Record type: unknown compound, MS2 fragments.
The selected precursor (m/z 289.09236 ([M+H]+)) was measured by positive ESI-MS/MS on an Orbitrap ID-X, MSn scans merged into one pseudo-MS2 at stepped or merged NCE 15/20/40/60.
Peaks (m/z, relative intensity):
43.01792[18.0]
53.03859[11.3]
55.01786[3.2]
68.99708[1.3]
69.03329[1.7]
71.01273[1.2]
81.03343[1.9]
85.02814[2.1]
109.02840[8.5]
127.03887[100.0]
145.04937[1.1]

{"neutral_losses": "C6H10O5 (an anhydrohexose) to 127.03887, C6H12O6 (a hexose) to 109.02840", "formula": "C12H16O8", "smiles": "Cc1occc(=O)c1OC1OC(CO)C(O)C(O)C1O", "name": "Dianthoside"}
